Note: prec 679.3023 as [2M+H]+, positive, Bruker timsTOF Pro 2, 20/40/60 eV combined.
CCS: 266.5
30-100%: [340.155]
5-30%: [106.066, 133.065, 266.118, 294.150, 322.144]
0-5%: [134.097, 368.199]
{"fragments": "340.155 C20H22NO4+; 322.144 C20H20NO3+; 266.118 C17H16NO2+; 133.065 C9H9O+; 106.066 C7H8N+", "formula": "C20H21NO4", "rdbe": "11", "groups": "carboxylic acid, amide, benzene ring", "smiles": "CC(Cc1ccc(NC(=O)Cc2ccc3c(c2)CCO3)cc1)C(=O)O", "name": "3-{4-[2-(2,3-dihydro-1-benzofuran-5-yl)acetamido]phenyl}-2-methylpropanoic acid"}
